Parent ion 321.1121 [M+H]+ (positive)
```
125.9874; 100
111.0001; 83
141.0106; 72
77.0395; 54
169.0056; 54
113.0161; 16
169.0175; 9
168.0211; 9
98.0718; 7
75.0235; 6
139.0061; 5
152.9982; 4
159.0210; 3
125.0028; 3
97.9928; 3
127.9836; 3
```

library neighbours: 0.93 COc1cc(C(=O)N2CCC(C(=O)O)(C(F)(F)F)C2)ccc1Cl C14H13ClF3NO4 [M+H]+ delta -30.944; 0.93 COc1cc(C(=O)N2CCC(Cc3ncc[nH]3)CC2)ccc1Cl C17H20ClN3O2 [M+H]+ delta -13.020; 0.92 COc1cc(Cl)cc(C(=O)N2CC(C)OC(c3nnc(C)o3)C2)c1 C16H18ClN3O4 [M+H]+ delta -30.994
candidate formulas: C15H17ClN4O2 (+2.6 ppm), C13H13F5N4 (-3.8 ppm), C21H17FS (+4.1 ppm); 70 CHNOPSFCl formulas within 10 ppm
formula: C15H17ClN4O2
fragments: 169.0056 C8H6ClO2+, 168.0211 C8H7ClNO+, 141.0106 C7H6ClO+, 113.0161 C6H6Cl+, 111.0001 C6H4Cl+, 98.0718 C4H8N3+, 77.0395 C6H5+, 75.0235 C6H3+
groups: amide, methoxy, benzene ring, aryl chloride
smiles: COc1cc(C(=O)N2CC(n3nc(C)nc3C)C2)ccc1Cl
instrument: Bruker timsTOF Pro 2
collision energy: 60 eV
ccs: 185.9
